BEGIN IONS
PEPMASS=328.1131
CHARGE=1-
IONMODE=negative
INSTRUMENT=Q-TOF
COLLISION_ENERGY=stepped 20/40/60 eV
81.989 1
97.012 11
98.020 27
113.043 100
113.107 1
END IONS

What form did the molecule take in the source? [M-H]-. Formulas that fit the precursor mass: C17H19N3O2S (+1.8 ppm), C9H15F4N7O2 (-6.0 ppm), C11H19ClF3N5O (-8.0 ppm); 54 CHNOPSFCl formulas within 10 ppm. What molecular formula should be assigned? C17H19N3O2S. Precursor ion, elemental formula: C17H18N3O2S-. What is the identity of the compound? N-[1-(1-benzofuran-2-yl)ethyl]-4-tert-butyl-1,2,3-thiadiazole-5-carboxamide. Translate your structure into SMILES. CC(NC(=O)c1snnc1C(C)(C)C)c1cc2ccccc2o1.
